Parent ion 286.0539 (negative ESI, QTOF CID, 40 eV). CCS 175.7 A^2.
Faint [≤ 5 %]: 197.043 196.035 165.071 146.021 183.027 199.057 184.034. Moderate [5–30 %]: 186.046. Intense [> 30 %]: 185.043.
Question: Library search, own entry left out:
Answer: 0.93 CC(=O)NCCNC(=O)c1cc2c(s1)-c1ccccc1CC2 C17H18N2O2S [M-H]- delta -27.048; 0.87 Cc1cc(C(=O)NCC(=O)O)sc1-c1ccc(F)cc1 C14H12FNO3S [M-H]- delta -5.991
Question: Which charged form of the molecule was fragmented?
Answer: [M-H]-
Question: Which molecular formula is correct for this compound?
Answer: C15H13NO3S
Question: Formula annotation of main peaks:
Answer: 197.043 C13H9S-, 196.035 C13H8S-, 185.043 C12H9S-
Question: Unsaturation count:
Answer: 10
Question: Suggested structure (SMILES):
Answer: O=C(O)CNC(=O)c1cc2c(s1)-c1ccccc1CC2
